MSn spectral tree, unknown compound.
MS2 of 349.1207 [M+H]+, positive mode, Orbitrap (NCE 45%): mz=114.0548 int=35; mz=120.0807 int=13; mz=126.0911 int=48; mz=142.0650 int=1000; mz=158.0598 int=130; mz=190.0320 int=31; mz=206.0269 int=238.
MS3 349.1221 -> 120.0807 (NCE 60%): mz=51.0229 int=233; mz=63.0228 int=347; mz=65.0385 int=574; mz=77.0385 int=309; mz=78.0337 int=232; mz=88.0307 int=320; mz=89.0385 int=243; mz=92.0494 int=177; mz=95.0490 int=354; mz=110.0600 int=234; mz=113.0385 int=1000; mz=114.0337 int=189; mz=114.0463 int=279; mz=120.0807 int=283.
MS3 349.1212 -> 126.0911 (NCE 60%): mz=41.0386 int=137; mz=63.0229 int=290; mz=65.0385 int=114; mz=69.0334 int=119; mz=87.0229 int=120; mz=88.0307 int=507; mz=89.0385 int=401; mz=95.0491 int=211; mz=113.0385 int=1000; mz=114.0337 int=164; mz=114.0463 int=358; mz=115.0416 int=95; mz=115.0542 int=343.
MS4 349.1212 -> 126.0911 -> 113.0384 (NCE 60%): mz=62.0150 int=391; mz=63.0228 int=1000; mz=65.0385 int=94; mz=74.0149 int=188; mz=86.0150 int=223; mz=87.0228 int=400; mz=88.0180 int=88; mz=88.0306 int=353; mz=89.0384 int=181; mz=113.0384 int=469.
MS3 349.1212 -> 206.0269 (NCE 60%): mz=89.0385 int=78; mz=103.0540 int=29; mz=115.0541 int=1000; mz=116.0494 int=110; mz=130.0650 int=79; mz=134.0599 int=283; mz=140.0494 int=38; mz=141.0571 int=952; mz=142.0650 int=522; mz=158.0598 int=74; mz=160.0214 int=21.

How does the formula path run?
C17H21N2O4S+ -(C10H9NO3S)-> C7H12NO+
C17H21N2O4S+ -(C7H13NO2)-> C10H8NO2S+
{"formula": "C17H20N2O4S", "smiles": "CCC1C(C(=O)O)CCN1S(=O)(=O)c1c(C)ccc2cccnc12"}
